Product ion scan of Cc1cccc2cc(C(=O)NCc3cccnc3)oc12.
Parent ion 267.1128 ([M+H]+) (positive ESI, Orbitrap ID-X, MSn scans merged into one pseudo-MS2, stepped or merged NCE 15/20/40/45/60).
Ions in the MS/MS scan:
m=65.0385 i=8
m=80.0493 i=2 C5H6N+
m=92.0493 i=21 C6H6N+
m=93.0572 i=3 C6H7N+
m=103.0541 i=29 C8H7+
m=110.0599 i=3
m=159.0441 i=38 C10H7O2+
m=205.0760 i=2 C14H9N2+
m=206.0839 i=3 C14H10N2+
m=221.1074 i=4 C15H13N2+
m=249.1021 i=21 C16H13N2O+
m=267.1127 i=100 C16H15N2O2+
